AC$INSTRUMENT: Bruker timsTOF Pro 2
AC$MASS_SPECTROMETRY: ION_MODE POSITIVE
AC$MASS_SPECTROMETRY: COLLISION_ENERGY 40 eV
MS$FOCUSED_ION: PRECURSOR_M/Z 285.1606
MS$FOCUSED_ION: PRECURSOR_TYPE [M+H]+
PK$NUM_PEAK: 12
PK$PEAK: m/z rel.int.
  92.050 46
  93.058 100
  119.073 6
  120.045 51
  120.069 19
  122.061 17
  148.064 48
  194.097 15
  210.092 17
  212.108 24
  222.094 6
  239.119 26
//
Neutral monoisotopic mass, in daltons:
284.1525
Which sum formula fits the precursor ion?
C17H21N2O2+
Identify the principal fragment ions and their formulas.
239.119 C15H15N2O+; 210.092 C14H12NO+; 148.064 C8H8N2O+; 122.061 C7H8NO+; 120.069 C7H8N2+; 120.045 C7H6NO+; 93.058 C6H7N+; 92.050 C6H6N+
What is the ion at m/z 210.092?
C14H12NO+
Which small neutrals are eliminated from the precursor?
C2H6O (ethanol) to 239.119
Identify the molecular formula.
C17H20N2O2
Determine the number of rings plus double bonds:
9
What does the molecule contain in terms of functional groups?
amide, benzene ring, pyridine
Enter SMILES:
CCOC(CNC(=O)c1ccc(C)nc1)c1ccccc1
